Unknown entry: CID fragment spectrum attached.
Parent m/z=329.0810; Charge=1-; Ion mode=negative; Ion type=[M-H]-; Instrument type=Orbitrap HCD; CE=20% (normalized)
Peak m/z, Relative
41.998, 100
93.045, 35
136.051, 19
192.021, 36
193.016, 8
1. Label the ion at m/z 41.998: CNO-
2. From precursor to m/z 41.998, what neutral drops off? C15H14ClN3O
3. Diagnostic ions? 41.998 = cyanate
4. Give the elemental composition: C16H15ClN4O2
5. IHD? 11
6. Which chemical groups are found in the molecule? lactam; urea; benzene ring; pyridine; aryl chloride
7. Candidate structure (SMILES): O=C(Nc1cccnc1)NC1CC(=O)N(c2ccc(Cl)cc2)C1
